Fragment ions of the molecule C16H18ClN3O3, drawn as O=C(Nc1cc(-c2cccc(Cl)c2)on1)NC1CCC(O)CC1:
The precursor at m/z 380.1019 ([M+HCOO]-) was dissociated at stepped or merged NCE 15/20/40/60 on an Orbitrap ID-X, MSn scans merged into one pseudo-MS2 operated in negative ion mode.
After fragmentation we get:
strong (>30%): 193.017 334.096
medium (5-30%): 44.998
weak (<5%): 178.006
